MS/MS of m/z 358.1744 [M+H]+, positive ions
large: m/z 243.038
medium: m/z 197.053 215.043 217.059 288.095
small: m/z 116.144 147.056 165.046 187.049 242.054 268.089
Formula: C17H22F3N3O2
Smiles: CCC(C)CN(CC)C(=O)c1ccc2[nH]c(=O)n(CC(F)(F)F)c2c1
Instrument: Bruker timsTOF Pro 2
Collision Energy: 40 eV
Ccs: 182.0
